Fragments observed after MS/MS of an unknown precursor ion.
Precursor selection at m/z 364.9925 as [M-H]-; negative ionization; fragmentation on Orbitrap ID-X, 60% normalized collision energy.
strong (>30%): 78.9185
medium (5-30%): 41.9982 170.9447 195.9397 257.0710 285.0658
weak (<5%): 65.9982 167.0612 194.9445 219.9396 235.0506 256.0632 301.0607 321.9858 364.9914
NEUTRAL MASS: 366.0004
NEUTRAL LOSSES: BrH (hydrogen bromide) to 285.0658
FORMULA: C18H11BrN2O2
CLASS: Pyridines and derivatives / Phenylpyridines
GROUPS: phenol; nitrile; benzene ring; pyridine; aryl bromide
NAME: TCS PIM-1 1
SMILES: N#Cc1c(-c2ccccc2)cc(-c2cc(Br)ccc2O)[nH]c1=O
